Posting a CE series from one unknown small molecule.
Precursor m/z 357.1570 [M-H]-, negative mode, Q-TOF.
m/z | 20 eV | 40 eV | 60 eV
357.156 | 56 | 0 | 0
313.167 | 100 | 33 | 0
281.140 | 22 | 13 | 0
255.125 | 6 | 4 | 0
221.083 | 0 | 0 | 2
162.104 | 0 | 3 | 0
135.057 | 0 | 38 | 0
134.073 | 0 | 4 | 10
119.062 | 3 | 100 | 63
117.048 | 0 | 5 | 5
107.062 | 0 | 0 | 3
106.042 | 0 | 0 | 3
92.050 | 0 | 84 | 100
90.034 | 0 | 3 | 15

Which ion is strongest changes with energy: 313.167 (C17H21N4O2-) at the low end, 92.050 (C6H6N-) at the high end.
Fragments	313.167 C17H21N4O2-, 281.140 C16H17N4O-, 135.057 C7H7N2O-, 119.062 C7H7N2-, 92.050 C6H6N-, 90.034 C6H4N-
Formula	C18H22N4O4
Smiles	COCCn1cc2c(n1)C(NC(=O)c1ccc(C(=O)O)c(C)n1)CCC2
Name	6-{[2-(2-methoxyethyl)-4,5,6,7-tetrahydro-2H-indazol-7-yl]carbamoyl}-2-methylpyridine-3-carboxylic acid
